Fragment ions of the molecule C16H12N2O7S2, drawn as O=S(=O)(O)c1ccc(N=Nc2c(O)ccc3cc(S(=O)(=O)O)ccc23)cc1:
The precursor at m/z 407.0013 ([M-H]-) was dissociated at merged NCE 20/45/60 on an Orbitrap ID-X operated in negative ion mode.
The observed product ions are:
406.9999;100.0% "C16H11N2O7S2-"
206.9992;51.4%
205.9914;20.7%
170.9993;11.0%
327.0436;9.0% "C16H11N2O4S-"
155.9884;8.1% "C6H4O3S-"
180.9837;7.0%
79.9570;6.5% "O3S-"
234.9940;5.1%
238.9890;4.3%
196.9909;3.7%
263.0817;3.2%
